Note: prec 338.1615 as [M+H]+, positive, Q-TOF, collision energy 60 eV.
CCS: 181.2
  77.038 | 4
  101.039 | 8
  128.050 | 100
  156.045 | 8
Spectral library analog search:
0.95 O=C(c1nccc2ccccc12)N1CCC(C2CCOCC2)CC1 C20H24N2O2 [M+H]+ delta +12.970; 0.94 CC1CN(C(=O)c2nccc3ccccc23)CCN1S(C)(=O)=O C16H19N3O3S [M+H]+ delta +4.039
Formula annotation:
C18H19N5O2
What's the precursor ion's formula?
C18H20N5O2+
Peaks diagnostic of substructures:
77.038 = phenyl
Compound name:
4-[(2S,4R)-4-methoxy-2-(4-methyl-4H-1,2,4-triazol-3-yl)pyrrolidine-1-carbonyl]isoquinoline
Any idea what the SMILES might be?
COC1CC(c2nncn2C)N(C(=O)c2cncc3ccccc23)C1
